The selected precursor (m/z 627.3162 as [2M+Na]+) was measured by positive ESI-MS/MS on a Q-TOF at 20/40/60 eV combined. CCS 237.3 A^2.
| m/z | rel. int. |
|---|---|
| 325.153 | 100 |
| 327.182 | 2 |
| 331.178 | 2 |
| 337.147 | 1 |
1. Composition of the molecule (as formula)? C17H22N2O3
2. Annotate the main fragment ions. 325.153 C17H22N2NaO3+
